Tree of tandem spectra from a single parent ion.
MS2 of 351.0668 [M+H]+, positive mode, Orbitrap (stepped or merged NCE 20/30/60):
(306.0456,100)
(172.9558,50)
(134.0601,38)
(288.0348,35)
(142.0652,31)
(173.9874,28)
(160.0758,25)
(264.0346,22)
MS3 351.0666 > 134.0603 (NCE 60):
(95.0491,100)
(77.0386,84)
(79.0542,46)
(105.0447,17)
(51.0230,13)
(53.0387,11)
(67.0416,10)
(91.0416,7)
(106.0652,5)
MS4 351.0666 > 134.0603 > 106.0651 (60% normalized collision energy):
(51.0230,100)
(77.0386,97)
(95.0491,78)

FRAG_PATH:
C17H17Cl2N2O2+ -(C9H9Cl2NO)-> C8H8NO+ -(CO)-> C7H8N+
What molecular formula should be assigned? C17H16Cl2N2O2
Class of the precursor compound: Carbonyl compounds
Structure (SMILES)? CC(=O)c1ccc(C)cc1NC(C(N)=O)c1c(Cl)cccc1Cl
What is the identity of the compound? loviride
